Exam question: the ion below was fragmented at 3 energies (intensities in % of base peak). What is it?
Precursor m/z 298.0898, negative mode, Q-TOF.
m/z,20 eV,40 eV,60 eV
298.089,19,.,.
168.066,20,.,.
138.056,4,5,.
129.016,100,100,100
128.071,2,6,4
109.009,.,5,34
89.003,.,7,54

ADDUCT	[M-H]-
FRAGMENTS	168.066 C8H10NO3-; 129.016 C6H3F2O-; 89.003 C6HO-
FORMULA	C14H15F2NO4
SMILES	OC(=O)C1(NC(=O)COc2ccc(F)cc2F)CCCC1
